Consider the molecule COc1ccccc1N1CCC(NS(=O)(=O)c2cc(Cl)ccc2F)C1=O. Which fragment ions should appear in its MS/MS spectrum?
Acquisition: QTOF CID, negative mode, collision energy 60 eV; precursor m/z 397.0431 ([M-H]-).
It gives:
ABUNDANT: 128.9909, 150.0115, 213.9744 | LESS ABUNDANT: 107.0379, 114.0342, 177.9965 | LOW ABUNDANCE: 111.0007, 143.0063, 207.9651
Ion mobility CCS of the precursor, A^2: 187.6
